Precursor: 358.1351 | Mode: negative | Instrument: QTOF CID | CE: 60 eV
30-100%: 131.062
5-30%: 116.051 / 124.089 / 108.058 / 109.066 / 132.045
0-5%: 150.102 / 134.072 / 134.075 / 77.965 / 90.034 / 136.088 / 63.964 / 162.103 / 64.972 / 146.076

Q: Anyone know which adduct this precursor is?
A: [M-H]-
Q: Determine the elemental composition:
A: C17H21N5O2S
Q: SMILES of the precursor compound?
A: n1nc(C(C)C)n2c1CCC(NS(=O)(=O)c1cccc(C)c1C#N)C2
